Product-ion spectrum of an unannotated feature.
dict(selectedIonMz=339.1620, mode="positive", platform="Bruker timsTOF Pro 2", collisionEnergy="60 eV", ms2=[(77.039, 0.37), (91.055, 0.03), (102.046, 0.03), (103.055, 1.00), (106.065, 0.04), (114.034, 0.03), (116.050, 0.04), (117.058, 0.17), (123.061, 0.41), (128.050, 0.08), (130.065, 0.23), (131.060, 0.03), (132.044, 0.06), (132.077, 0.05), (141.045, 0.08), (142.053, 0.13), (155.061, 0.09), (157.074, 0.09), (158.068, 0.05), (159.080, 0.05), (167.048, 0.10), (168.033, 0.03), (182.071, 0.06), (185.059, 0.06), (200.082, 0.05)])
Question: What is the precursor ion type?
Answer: [M+H]+
Question: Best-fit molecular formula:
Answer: C19H19FN4O
Question: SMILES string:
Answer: C(Cc1cccc(F)c1)NC(=O)Nc1nn(C)cc1-c1ccccc1
